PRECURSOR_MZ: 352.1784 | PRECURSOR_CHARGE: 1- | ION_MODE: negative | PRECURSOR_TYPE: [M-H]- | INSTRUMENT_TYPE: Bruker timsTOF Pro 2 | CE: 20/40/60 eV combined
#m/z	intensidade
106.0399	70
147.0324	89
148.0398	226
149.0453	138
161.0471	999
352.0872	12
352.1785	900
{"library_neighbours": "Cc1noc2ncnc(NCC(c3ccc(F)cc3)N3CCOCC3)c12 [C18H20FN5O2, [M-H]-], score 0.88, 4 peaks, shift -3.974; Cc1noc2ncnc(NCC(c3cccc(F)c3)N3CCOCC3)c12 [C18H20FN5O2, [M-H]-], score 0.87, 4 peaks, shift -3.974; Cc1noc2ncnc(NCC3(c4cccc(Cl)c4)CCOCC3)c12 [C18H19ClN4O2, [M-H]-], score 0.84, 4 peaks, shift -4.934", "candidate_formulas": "C19H23N5O2 (+1.4 ppm), C11H24F5N5O2 (+1.9 ppm), C15H31NO6S (-4.3 ppm); 35 CHNOPSFCl formulas within 10 ppm", "formula": "C19H23N5O2", "fragments": "161.0471 C7H5N4O-, 149.0453 C6H5N4O-, 147.0324 C6H3N4O-, 106.0399 C5H4N3-", "groups": "tertiary amine, benzene ring, morpholine, pyrimidine", "smiles": "Cc1ccc(C(CNc2ncnc3onc(C)c23)N2CCOCC2)cc1", "name": "3-methyl-N-[2-(4-methylphenyl)-2-(morpholin-4-yl)ethyl]-[1,2]oxazolo[5,4-d]pyrimidin-4-amine"}
